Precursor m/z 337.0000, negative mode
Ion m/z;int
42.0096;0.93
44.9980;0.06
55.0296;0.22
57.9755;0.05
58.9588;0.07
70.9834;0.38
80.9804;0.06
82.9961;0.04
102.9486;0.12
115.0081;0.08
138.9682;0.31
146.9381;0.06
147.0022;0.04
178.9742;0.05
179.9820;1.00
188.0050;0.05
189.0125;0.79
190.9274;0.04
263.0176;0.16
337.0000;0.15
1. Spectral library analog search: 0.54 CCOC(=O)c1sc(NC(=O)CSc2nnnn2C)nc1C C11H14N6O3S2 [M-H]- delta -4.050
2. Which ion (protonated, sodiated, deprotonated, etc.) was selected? [M-H]-
3. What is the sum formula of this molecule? C11H10N6OS3
4. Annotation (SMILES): Cn1nnnc1SCC(=O)Nc1nc(-c2cccs2)cs1
5. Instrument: Orbitrap ID-X, MSn scans merged into one pseudo-MS2
6. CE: merged NCE 20/30/40/60
